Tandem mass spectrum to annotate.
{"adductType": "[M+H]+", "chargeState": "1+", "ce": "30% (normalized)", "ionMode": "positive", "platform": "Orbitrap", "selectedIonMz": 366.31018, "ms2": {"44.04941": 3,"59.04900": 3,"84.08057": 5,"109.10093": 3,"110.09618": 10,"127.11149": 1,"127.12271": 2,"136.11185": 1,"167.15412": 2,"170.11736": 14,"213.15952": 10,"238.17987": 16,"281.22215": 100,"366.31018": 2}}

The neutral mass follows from [M+H]+ as 366.31018 - 1.0073 = 365.3029 Da.
The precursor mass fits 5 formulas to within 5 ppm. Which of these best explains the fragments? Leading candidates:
C14H36FN9O +0.6 ppm, 9%
C21H39N3O2 -3.6 ppm, 100%
C17H35N9 +3.7 ppm, 15%
Note: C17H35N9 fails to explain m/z 281.22215, but C21H39N3O2 accounts for it as C16H29N2O2+.
Assigned: C21H39N3O2; ppm error -3.6; rings + double bonds 4.
Identify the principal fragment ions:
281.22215 C16H29N2O2+, loss of piperidine (C5H11N)
238.17987 C14H24NO2+, loss of C7H16N2
213.15952 C11H21N2O2+, loss of C10H19N
170.11736 C9H16NO2+, loss of C12H24N2
110.09618 C7H12N+, loss of C14H28N2O2
84.08057 C5H10N+, loss of C16H30N2O2; tetrahydropyridinium (piperidine type)
59.04900 C3H7O+, loss of C18H33N3O
Cleaved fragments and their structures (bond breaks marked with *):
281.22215 *C1(CNC(=O)C(CC)OC2CCCC2)CCN(C)CC1
213.15952 *OC(CC)C(=O)NCC1(*)CCN(C)CC1
170.11736 *NC(=O)C(CC)OC1CCCC1
110.09618 *CC1(*)CCN(C)CC1
What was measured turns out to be N(CC1(N2CCCCC2)CCN(C)CC1)C(=O)C(CC)OC1CCCC1, i.e. C21H39N3O2.
